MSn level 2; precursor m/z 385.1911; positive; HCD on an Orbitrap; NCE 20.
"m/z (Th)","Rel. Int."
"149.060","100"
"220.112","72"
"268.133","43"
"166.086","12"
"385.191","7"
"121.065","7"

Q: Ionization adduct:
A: [M+H]+
Q: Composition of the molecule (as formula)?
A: C25H24N2O2
Q: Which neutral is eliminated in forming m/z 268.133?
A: C8H7N
Q: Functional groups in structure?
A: amide; benzene ring; indole
Q: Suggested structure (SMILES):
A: CCOc1ccccc1C(=O)NCC(c1ccccc1)c1c[nH]c2ccccc12
